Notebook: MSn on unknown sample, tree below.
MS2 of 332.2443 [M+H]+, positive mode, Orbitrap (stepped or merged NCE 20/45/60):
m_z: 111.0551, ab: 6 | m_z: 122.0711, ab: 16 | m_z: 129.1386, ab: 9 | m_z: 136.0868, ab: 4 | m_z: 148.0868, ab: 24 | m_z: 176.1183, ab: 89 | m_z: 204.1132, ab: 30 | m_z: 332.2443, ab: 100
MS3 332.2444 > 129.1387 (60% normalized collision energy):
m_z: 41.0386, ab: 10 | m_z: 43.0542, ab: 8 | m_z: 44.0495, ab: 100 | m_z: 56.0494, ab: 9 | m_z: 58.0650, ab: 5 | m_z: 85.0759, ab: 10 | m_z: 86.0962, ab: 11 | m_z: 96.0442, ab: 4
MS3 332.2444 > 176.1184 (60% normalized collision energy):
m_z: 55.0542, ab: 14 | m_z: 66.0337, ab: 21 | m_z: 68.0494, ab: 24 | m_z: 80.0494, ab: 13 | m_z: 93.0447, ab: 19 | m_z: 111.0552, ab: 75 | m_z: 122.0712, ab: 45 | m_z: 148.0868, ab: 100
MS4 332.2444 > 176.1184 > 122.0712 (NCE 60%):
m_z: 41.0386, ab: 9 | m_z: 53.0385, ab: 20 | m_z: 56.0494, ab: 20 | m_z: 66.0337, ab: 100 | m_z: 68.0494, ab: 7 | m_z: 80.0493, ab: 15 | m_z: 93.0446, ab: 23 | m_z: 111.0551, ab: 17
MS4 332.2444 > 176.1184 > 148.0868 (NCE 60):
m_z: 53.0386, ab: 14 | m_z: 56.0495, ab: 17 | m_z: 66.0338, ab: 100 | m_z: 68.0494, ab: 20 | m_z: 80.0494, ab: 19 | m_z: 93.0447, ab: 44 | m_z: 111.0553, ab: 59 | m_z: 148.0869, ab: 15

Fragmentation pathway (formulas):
C18H30N5O+ -(C11H13N3O)-> C7H17N2+
C18H30N5O+ -(C8H16N2O)-> C10H14N3+ -(C4H6)-> C6H8N3+
C18H30N5O+ -(C8H16N2O)-> C10H14N3+ -(C2H4)-> C8H10N3+
Assigned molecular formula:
C18H29N5O
Suggested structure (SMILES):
CCCN1CCN(C(=O)C2CCCN(c3nccc(C)n3)C2)CC1
What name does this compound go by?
4-METHYL-2-[3-(4-PROPYLPIPERAZINE-1-CARBONYL)PIPERIDIN-1-YL]PYRIMIDINE
